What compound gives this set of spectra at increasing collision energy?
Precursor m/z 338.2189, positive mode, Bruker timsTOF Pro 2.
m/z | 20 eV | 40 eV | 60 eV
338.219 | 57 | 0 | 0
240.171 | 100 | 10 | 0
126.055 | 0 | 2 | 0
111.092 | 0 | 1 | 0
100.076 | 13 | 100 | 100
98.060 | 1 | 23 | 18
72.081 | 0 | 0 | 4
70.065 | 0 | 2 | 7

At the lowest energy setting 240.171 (C12H22N3O2+) is the base peak; at the highest, 100.076 (C5H10NO+) is.
Ion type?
[M+H]+
Key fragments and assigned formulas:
240.171 C12H22N3O2+; 100.076 C5H10NO+; 98.060 C5H8NO+
What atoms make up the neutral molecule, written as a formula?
C16H27N5O3
Which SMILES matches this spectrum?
C1CN(C(C)c2nnc(CC)o2)CCN1C(=O)CN1CCOCC1
